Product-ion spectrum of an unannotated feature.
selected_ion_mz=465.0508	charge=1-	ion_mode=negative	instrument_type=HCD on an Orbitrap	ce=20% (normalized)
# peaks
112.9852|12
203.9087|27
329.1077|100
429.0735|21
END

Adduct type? [M+Cl]-
Give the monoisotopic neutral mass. 430.0821
Proposed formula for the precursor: C21H19ClFN2O3S2-
Annotate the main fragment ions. 429.0735 C21H18FN2O3S2-
Which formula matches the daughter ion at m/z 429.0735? C21H18FN2O3S2-
Neutral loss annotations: ClH (hydrogen chloride) to 429.0735
Deduce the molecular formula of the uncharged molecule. C21H19FN2O3S2
Unsaturation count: 13
Contained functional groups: amide, aniline nitrogen, sulfonamide, benzene ring, thiophene, aryl fluoride
SMILES: O=C(Cc1ccc(F)cc1)Nc1ccc2c(c1)N(S(=O)(=O)c1cccs1)CCC2
